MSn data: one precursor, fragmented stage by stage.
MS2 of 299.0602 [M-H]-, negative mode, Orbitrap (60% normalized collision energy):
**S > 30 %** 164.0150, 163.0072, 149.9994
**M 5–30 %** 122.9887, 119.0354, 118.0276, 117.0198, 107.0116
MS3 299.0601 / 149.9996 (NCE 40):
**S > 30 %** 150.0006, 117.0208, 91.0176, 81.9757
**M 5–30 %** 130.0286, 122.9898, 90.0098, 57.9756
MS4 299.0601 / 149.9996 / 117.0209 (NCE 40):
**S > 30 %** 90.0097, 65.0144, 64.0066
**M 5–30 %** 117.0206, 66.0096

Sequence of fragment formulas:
C14H11N4O2S-, minus C9H9O2 gives C5H2N4S-, minus HS gives C5HN4-
FORMULA	C14H12N4O2S
SMILES	COc1ccc(C(=O)CSc2ncnc3nc[nH]c23)cc1
NAME	1-(4-methoxyphenyl)-2-(7H-purin-6-ylsulfanyl)ethanone
